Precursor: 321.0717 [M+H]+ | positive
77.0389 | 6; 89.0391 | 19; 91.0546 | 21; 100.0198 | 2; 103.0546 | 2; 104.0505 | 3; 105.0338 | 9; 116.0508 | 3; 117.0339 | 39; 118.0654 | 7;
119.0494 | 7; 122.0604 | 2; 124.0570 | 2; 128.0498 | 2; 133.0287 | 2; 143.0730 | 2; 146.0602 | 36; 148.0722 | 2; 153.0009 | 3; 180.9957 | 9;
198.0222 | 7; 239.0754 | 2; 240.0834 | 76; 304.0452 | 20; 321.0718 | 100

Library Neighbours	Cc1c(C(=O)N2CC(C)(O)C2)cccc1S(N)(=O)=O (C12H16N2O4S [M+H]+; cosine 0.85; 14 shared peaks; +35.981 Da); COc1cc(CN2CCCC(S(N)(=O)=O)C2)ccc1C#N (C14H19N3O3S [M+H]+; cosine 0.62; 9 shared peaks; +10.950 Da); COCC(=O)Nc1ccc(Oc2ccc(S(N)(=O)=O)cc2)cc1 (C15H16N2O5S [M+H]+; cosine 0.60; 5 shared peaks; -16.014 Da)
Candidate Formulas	C12H14F2N2O4S (+0.6 ppm), C13H18FO4PS (-1.0 ppm), C14H18ClFO3S (-1.6 ppm), C8H17ClN2O9 (+6.8 ppm), C10H18ClFO8 (-9.4 ppm); 94 CHNOPSFCl formulas within 10 ppm
Formula	C12H14F2N2O4S
Precursor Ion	C12H15F2N2O4S+
Neutral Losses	H3N (ammonia) to 304.0452
Diagnostic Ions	105.0338 = benzoyl, 77.0389 = phenyl
Smiles	Cc1c(C(=O)N2CC(O)(C(F)F)C2)cccc1S(N)(=O)=O
Instrument	Bruker timsTOF Pro 2
Collision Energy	stepped 20/40/60 eV
Ccs	171.0
